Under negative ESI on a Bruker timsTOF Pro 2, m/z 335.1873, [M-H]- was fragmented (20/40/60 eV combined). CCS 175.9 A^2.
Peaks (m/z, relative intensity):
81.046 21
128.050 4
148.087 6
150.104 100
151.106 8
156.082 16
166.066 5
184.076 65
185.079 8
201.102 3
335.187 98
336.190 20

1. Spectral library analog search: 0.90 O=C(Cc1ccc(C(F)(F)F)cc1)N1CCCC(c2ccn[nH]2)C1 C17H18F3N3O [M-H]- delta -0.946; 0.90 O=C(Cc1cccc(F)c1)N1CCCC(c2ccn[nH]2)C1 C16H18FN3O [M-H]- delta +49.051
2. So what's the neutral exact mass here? 336.1950
3. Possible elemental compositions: C10H22F2N10O (-0.1 ppm), C20H24N4O (-1.3 ppm), C16H32O5S (-7.3 ppm); 24 CHNOPSFCl formulas within 10 ppm
4. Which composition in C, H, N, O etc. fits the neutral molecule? C20H24N4O
5. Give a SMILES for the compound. O=C(CCCc1c[nH]c2ccccc12)N1CCCC(c2ccn[nH]2)C1
